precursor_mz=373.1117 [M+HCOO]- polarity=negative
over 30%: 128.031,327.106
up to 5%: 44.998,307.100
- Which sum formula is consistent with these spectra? C17H14F2N4O
- Candidate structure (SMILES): Cn1ncc(NC(=O)Nc2ccc(F)cc2F)c1-c1ccccc1
- MS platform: Orbitrap ID-X
- Collision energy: NCE 15
